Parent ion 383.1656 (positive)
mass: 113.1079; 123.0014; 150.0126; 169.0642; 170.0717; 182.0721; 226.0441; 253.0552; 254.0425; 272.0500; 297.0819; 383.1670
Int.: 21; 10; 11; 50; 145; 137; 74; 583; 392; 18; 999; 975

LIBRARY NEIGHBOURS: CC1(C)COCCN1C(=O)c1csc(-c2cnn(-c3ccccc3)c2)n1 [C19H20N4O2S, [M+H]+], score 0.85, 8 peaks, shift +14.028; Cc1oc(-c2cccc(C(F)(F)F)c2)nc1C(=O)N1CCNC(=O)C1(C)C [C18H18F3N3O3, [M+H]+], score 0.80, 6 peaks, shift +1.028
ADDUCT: [M+H]+
FORMULA: C19H22N6OS
FRAGMENTS: 297.0819 C15H13N4OS+; 253.0552 C13H9N4S+; 226.0441 C12H8N3S+
SMILES: O=C(NCCN1CCNCC1)c1csc(-c2cnn(-c3ccccc3)c2)n1
INSTRUMENT: Bruker timsTOF Pro 2
COLLISION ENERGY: 20/40/60 eV combined
CCS: 203.6
